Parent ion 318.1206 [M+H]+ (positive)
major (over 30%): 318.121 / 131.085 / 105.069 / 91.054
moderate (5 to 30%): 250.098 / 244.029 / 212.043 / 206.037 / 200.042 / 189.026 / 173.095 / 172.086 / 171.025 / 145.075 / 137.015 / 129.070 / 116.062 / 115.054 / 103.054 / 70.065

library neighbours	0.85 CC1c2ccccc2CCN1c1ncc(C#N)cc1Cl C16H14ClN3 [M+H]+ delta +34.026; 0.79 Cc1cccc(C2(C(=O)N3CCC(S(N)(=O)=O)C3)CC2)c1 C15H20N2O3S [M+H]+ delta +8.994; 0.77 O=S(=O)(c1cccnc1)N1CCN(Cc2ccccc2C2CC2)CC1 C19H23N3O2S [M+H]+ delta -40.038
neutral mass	317.1140
candidate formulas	C14H21ClFN3S (+1.4 ppm), C10H22F2N3O2PS (-1.6 ppm), C17H14F3N3 (-2.1 ppm), C12H17F2N5OS (+3.6 ppm); 24 CHNOPSFCl formulas within 5 ppm
formula	C17H14F3N3
precursor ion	C17H15F3N3+
smiles	CC1c2ccccc2CCN1c1ccc(C(F)(F)F)c(C#N)n1
instrument	Orbitrap ID-X
collision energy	merged NCE 20/30/60
